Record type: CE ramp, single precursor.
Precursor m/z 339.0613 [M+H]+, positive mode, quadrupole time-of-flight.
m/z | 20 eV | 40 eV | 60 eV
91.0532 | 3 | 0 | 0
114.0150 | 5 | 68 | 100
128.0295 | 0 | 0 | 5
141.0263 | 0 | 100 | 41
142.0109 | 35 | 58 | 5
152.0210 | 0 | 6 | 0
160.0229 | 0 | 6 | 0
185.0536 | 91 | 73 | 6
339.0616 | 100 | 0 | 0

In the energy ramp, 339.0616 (C15H13F2N2O3S+) starts as the base peak and 114.0150 (C5H2F2N+) ends as it.
Question: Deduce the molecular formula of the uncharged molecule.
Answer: C15H12F2N2O3S
Question: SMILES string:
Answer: O=C(c1ncc(F)cc1F)N1CCS(=O)(=O)c2ccccc2C1
Question: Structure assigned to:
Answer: 4-(3,5-difluoropyridine-2-carbonyl)-2,3,4,5-tetrahydro-1lambda6,4-benzothiazepine-1,1-dione
